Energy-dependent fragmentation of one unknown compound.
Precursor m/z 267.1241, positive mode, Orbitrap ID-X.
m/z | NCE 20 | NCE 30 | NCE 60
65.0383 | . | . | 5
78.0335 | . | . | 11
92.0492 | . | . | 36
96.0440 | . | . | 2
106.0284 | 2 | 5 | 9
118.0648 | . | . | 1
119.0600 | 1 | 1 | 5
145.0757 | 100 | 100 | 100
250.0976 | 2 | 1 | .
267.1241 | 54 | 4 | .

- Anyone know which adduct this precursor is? [M+H]+
- MolecularFormula: C15H14N4O
- Proposed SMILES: CC(NC(=O)c1cccnc1)c1nc2ccccc2[nH]1
